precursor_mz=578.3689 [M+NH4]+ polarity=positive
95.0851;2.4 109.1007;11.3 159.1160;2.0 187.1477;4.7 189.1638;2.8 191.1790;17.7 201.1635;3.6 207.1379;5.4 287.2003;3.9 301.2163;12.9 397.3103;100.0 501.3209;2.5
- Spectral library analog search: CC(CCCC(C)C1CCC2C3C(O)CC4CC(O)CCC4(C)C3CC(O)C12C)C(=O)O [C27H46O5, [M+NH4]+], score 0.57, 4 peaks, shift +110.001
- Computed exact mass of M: 560.3349
- Formula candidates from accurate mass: C32H48O8 (+0.3 ppm), C25H49Cl2F3N6 (+0.5 ppm), C24H54FN4O3PS2 (-1.5 ppm), C26H49FN6O2S2 (+1.5 ppm), C29H49FO9 (-1.8 ppm); 106 CHNOPSFCl formulas within 5 ppm
- Which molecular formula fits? C32H48O8
- What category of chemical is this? Prenol lipids / Triterpenoids
- Groups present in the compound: carboxylic acid, ester, lactone, steroid-type tetracycle
- Give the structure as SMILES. CC(=O)OC1CC2C3(C)CCC(OC(=O)CC(=O)O)C(C)(C)C3CCC2(C)C2(C)CCC(C3(C)CCC(=O)O3)C12
- MS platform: Orbitrap ID-X
- Which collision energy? 20% (normalized)
